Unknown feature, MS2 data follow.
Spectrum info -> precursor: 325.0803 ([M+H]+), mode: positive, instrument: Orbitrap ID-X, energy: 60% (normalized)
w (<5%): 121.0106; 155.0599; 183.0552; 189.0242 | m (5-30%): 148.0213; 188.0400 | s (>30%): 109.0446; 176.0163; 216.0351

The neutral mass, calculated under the [M+H]+ assumption, is 325.0803 - 1.0073 = 324.0730 Da.
Elemental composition C18H13FN2OS (-0.7 ppm, RDBE 13), picked from 44 formulas within 5 ppm.
With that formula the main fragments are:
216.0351 C11H8N2OS+, loss of C7H6F
188.0400 C10H8N2S+, loss of C8H6FO
176.0163 C9H6NOS+, loss of C9H8FN
148.0213 C8H6NS+, loss of C10H8FNO
109.0446 C7H6F+, loss of C11H8N2OS; fluorobenzyl
Spectrum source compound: N#CCSc1nccc2c(OCc3ccc(F)cc3)cccc12, C18H13FN2OS.
